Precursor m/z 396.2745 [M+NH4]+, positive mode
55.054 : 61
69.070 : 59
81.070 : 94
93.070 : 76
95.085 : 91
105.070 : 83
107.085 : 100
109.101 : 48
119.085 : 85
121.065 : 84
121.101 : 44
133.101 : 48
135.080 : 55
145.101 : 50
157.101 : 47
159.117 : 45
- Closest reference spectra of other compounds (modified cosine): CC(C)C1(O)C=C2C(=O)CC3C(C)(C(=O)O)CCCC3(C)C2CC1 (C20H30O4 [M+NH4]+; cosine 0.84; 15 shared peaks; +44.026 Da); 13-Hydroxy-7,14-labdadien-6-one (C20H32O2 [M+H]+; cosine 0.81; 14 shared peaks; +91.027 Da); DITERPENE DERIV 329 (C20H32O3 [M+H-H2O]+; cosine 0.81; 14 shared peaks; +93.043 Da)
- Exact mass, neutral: 378.2406
- What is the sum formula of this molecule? C22H34O5
- Identify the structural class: Diterpenoids
- Functional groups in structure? carboxylic acid, ester, ketone
- Structure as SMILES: CC(=O)OCC1=CC(=O)CC2C1(C)CCC(C)C2(C)CCC(C)CC(=O)O
- Which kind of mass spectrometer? Orbitrap ID-X
- Collision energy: NCE 60
